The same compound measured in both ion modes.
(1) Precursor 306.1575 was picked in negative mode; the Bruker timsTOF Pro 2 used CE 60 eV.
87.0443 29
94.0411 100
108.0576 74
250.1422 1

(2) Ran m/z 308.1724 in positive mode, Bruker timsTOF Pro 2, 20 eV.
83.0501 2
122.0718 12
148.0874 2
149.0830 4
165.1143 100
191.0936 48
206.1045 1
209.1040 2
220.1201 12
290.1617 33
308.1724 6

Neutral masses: 307.1648 from 306.1575 as [M-H]-; 307.1651 from 308.1724 as [M+H]+.
1. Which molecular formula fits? C14H21N5O3
2. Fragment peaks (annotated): from the [M-H]- precursor, 108.0576 C5H6N3-; 94.0411 C4H4N3-; 87.0443 C4H7O2-
3. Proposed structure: CCC(CNC(=O)N1CCN(c2ncccn2)CC1)C(=O)O
4. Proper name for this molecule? 2-({[4-(pyrimidin-2-yl)piperazine-1-carbonyl]amino}methyl)butanoic acid
